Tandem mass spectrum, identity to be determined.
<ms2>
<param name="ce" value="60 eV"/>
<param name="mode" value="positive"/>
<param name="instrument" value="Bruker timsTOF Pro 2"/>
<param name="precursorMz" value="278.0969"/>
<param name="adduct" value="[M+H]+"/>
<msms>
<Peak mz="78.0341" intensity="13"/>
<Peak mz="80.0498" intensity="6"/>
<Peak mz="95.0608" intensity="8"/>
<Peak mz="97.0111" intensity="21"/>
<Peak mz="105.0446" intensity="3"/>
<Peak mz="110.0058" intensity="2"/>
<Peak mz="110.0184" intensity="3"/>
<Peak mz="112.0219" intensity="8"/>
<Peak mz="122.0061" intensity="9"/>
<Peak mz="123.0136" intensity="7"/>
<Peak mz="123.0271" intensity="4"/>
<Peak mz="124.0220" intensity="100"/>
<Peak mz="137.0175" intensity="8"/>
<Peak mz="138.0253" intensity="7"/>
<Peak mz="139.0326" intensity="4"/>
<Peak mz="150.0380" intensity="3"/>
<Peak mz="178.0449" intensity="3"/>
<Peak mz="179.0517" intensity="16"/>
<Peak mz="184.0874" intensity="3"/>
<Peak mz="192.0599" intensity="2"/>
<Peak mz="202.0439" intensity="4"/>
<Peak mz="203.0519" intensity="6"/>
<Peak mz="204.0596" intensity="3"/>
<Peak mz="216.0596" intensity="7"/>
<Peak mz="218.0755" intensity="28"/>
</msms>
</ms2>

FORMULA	C13H15N3O2S
NAME	methyl 3-(5-methylthiophen-2-yl)-5H,6H,7H,8H-[1,2,4]triazolo[4,3-a]pyridine-7-carboxylate
SMILES	COC(=O)C1CCn2c(nnc2-c2ccc(C)s2)C1
